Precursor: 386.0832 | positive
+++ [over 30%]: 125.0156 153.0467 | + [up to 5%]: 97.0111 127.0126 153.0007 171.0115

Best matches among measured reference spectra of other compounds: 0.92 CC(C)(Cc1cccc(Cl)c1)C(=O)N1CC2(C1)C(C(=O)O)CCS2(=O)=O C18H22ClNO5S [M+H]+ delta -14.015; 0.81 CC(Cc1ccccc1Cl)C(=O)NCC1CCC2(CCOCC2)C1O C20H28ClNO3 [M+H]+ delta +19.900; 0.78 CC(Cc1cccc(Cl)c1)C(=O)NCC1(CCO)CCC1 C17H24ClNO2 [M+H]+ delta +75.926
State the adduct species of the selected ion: [M+H]+
State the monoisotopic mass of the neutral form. 385.0751
Best-fit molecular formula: C17H20ClNO5S
What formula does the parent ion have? C17H21ClNO5S+
Main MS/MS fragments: 153.0467 C9H10Cl+; 153.0007 C7H5O2S+; 125.0156 C7H6Cl+
Canonical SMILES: CC(C)(C(=O)N1CC2(C1)C(C(=O)O)CCS2(=O)=O)c1ccccc1Cl
Which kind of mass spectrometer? Bruker timsTOF Pro 2
Which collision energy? 40 eV
CCS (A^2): 179.8
